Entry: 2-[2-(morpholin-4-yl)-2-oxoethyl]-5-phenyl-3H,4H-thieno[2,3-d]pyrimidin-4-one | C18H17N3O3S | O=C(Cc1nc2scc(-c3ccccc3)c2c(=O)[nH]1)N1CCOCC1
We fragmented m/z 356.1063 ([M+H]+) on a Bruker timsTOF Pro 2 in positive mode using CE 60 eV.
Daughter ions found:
m/z I(rel)
70.0650 2
88.0757 7
115.0546 8
140.0504 3
145.0116 4
154.0657 3
159.0262 5
170.0606 5
180.0446 3
184.0224 13
186.0140 15
186.0376 16
196.0217 7
214.0329 100
216.0302 7
241.0436 4
